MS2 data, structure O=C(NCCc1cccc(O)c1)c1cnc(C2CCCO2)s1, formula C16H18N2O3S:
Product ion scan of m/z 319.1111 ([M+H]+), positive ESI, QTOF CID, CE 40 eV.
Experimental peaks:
138.038	100
123.013	34
126.038	29
136.023	22
138.002	21
123.010	17
137.032	14
105.055	14
137.026	12
121.064	10
168.030	10
154.035	9
CCS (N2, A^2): 178.1
